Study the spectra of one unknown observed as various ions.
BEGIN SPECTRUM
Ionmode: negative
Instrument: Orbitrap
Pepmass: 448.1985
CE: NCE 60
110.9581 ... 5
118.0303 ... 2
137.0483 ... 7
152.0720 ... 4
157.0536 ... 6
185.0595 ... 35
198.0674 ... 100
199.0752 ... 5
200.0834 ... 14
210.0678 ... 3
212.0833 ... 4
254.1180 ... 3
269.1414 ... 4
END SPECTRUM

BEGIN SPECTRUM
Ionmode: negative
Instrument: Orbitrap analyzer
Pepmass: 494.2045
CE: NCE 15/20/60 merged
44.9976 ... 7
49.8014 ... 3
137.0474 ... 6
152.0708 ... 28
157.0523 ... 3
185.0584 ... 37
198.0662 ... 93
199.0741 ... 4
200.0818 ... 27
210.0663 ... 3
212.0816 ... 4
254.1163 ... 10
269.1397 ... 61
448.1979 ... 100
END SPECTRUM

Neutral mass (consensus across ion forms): 449.2058 from 448.1985 as [M-H]-, 449.2063 from 494.2045 as [M+HCOO]-
So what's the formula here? C24H27N5O4. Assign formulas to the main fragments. from the [M+HCOO]- precursor, 448.1979 C24H26N5O4-, 210.0663 C12H8N3O-. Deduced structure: COc1ccc(-c2ccc(N3CCN(C(=O)Nc4cc(OC)cc(OC)c4)CC3)nn2)cc1.
